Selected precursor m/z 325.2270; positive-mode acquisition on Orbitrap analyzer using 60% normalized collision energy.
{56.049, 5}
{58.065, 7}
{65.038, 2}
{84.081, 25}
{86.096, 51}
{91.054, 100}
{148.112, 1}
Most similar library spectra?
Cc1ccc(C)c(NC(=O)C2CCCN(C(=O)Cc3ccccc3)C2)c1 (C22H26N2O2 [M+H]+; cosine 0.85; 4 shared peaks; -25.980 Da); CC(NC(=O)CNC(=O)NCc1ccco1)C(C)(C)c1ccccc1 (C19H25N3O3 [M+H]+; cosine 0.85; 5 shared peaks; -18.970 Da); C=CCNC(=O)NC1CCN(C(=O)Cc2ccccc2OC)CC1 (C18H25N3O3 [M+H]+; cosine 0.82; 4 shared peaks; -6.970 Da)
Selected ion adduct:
[M]+
What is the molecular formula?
C21H29N2O+
Which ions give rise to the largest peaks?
91.054 C7H7+; 86.096 C5H12N+; 84.081 C5H10N+
Motif-indicating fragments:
91.054 = benzyl/tropylium
Chemical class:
Carboxylic acids and derivatives / Amino acids, peptides, and analogues
What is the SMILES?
CC[N+](CC)(CC(=O)Nc1c(C)cccc1C)Cc1ccccc1
Identified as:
Denatonium
